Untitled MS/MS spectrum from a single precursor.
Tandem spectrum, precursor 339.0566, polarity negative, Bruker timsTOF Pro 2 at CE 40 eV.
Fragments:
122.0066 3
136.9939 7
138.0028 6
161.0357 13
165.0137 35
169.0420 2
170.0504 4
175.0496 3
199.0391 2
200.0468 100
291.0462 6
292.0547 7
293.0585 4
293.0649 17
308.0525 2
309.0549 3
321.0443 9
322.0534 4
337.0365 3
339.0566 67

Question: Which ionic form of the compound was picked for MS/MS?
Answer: [M-H]-
Question: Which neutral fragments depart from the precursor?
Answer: H2O (water) to 321.0443
Question: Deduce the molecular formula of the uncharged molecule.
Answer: C16H12N4O3S
Question: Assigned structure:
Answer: Cc1cc2c(=O)[nH]c(Cc3c[nH]c4ccc([N+](=O)[O-])cc34)nc2s1
